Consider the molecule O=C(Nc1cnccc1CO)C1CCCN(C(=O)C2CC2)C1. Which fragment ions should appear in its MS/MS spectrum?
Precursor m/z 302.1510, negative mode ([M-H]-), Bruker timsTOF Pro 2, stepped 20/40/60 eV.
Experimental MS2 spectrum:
peak	mass	rel_int
1	84.0449	0.058
2	93.0457	0.112
3	152.1080	0.259
4	196.0973	1.000
5	302.1531	0.135
CCS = 194.4
